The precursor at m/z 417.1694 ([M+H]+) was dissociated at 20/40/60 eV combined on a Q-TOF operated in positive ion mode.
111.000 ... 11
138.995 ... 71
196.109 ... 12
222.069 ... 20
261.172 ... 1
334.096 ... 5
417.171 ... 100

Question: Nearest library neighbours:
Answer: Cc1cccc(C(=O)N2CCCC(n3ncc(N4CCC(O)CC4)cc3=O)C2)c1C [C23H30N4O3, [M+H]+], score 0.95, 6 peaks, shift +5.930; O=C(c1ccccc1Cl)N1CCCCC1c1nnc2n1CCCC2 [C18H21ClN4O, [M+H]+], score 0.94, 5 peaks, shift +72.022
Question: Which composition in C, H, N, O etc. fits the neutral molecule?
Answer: C21H25ClN4O3
Question: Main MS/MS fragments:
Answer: 222.069 C12H13ClNO+; 196.109 C9H14N3O2+; 138.995 C7H4ClO+; 111.000 C6H4Cl+
Question: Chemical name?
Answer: 2-[1-(4-chlorobenzoyl)piperidin-3-yl]-5-(4-hydroxypiperidin-1-yl)-2,3-dihydropyridazin-3-one
Question: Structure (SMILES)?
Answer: O=C(c1ccc(Cl)cc1)N1CCCC(n2ncc(N3CCC(O)CC3)cc2=O)C1
